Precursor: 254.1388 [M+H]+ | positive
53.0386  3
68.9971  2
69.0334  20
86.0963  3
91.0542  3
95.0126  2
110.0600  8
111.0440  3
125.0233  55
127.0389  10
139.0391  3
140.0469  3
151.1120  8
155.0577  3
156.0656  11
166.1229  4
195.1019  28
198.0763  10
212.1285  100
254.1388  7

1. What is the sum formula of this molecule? C13H19NO4
2. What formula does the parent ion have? C13H20NO4+
3. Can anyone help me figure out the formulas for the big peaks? 212.1285 C11H18NO3+, 198.0763 C9H12NO4+, 195.1019 C11H15O3+, 156.0656 C7H10NO3+, 151.1120 C10H15O+, 127.0389 C6H7O3+, 125.0233 C6H5O3+, 69.0334 C4H5O+
4. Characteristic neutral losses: C2H2O (ketene) to 212.1285
5. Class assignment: Pyranones and derivatives
6. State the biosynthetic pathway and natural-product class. Polyketides > Cyclic polyketides
7. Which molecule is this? Campyrone A
8. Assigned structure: COc1cc(C(NC(C)=O)C(C)CC)oc(=O)c1
9. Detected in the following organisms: Aspergillus niger
10. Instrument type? Orbitrap ID-X, MSn scans merged into one pseudo-MS2
11. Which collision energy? merged NCE 15/20/40/60
